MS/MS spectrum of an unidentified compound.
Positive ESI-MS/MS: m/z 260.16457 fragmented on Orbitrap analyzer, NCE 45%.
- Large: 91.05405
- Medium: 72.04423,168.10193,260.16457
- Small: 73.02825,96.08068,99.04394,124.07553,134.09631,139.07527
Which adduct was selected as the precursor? [M+H]+
Can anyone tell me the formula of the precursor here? C16H22NO2+
Substructure-indicative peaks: 91.05405 = benzyl/tropylium
Based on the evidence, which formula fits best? C16H21NO2
What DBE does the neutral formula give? 7
Structural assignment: c1ccc(CN2CC3CCC(C2)C32OCCO2)cc1
